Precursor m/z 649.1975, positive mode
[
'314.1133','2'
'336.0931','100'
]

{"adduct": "[2M+Na]+", "formula": "C14H14F3N3O2", "rdbe": "8", "instrument": "Bruker timsTOF Pro 2", "collision_energy": "20/40/60 eV combined", "ccs": "231.6"}
